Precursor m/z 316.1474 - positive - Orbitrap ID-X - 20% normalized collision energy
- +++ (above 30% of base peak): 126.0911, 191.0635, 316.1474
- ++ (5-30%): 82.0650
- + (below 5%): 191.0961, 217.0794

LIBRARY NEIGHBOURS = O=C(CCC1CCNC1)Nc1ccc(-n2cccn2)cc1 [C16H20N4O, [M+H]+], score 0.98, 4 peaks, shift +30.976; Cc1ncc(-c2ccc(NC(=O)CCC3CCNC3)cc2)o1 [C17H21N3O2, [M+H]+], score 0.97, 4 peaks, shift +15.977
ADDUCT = [M+H]+
FORMULA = C17H21N3OS
FRAGMENTS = 191.0635 C10H11N2S+; 126.0911 C7H12NO+; 82.0650 C5H8N+
RDBE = 9
SMILES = c12ccc(NC(=O)CCC3CCNC3)cc1sc(C1CC1)n2
